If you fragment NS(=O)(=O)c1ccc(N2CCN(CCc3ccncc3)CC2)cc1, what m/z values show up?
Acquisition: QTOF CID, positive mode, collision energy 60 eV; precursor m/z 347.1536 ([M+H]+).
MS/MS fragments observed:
239.073 25
211.054 35
199.054 21
184.021 21
183.023 100
156.012 22
138.985 11
130.066 17
119.074 18
118.066 27
106.066 42
70.066 20
